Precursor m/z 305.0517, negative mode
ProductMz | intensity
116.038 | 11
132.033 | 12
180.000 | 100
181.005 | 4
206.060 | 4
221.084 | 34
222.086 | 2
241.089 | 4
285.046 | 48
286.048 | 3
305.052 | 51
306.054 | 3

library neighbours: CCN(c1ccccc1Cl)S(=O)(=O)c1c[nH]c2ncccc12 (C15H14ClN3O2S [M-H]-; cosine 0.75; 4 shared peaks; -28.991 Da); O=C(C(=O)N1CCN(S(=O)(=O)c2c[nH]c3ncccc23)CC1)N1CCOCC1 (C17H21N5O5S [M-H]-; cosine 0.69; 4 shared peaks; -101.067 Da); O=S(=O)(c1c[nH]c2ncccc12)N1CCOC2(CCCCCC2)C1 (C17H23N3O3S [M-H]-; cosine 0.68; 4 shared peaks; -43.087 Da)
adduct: [M-H]-
candidate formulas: C11H14O10 (+0.9 ppm), C13H11FN4O2S (+1.0 ppm), C10H9F3N4O4 (+4.5 ppm), C10H10ClF3N6 (-5.8 ppm); 71 CHNOPSFCl formulas within 10 ppm
formula: C13H11FN4O2S
smiles: CN(c1ncccc1F)S(=O)(=O)c1c[nH]c2ncccc12
name: N-(3-fluoropyridin-2-yl)-N-methyl-1H-pyrrolo[2,3-b]pyridine-3-sulfonamide
instrument: Bruker timsTOF Pro 2
collision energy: 20 eV
ccs: 160.8
